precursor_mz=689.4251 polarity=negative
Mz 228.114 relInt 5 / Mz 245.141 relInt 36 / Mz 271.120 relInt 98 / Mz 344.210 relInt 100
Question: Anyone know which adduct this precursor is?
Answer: [2M-H]-
Question: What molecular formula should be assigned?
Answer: C18H27N5O2
Question: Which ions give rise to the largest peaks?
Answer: 344.210 C18H26N5O2-; 271.120 C14H15N4O2-; 245.141 C13H17N4O-; 228.114 C13H14N3O-
Question: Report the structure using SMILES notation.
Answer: CC(NC(=O)NC(C)(C)C)C1CCCN(C(=O)c2c[nH]c(C#N)c2)C1
Question: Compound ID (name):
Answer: 3-tert-butyl-1-{1-[1-(5-cyano-1H-pyrrole-3-carbonyl)piperidin-3-yl]ethyl}urea
Question: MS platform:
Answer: Bruker timsTOF Pro 2
Question: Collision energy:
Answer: 60 eV
Question: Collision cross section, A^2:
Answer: 265.0
